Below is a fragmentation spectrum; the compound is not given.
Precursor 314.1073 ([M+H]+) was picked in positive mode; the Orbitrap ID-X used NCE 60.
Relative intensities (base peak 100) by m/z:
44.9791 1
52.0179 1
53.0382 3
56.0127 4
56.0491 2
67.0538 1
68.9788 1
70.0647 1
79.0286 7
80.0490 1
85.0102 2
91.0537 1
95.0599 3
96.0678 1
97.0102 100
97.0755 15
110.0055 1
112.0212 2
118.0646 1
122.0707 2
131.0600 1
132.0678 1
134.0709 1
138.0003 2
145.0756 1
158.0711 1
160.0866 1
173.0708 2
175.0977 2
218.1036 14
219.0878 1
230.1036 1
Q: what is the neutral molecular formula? C15H15N5OS. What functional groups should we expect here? amide; thiophene; pyrazole. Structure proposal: Cc1cc(C)n(-c2ccc(C(=O)NCc3cccs3)nn2)n1.
